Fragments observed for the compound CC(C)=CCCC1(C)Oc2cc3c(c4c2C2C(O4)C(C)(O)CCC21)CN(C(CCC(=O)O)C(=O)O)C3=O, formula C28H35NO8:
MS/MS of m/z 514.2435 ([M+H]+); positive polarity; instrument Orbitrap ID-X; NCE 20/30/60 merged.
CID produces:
# Large (30-100%)
228.0659, 422.2333 [C26H32NO4+], 450.2277 [C27H32NO5+], 468.2383 [C27H34NO6+], 496.2331 [C28H34NO7+], 514.2431 [C28H36NO8+]
# Medium (5-30%)
69.0697 [C5H9+], 109.1011 [C8H13+], 204.0658, 216.0659 [C12H10NO3+], 336.1601 [C21H22NO3+], 404.2225 [C26H30NO3+]
